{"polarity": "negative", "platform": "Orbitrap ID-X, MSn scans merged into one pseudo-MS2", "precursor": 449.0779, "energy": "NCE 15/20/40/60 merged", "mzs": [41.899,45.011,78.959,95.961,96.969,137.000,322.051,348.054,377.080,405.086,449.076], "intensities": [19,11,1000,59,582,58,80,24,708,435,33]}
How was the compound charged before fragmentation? [M-H]-. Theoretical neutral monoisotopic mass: 450.0853. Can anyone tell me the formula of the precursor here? C17H15FN6O6P-. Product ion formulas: 405.086 C16H15FN6O4P-; 96.969 H2O4P-; 95.961 HO4P-; 78.959 O3P-. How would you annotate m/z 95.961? HO4P-. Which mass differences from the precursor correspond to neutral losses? CO2 (carbon dioxide) to 405.086. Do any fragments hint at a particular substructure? 96.969 = dihydrogen phosphate, 78.959 = metaphosphate. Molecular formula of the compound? C17H16FN6O6P. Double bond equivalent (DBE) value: 13. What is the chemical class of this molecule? Organoheterocyclic compounds > Pyridines and derivatives > Phenylpyridines. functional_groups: phosphate; carbamate; benzene ring; pyridine; aryl fluoride. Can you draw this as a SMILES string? O1C(=O)N(c2ccc(-c3ccc(-c4nnn(C)n4)nc3)c(F)c2)CC1COP(=O)(O)O. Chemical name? Tedizolid phosphate.
